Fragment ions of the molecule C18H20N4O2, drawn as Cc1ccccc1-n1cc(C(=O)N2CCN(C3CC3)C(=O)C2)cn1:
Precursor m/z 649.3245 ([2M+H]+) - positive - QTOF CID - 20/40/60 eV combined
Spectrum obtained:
162.129:5 185.072:40 228.117:4 268.144:4 297.170:13 325.167:100
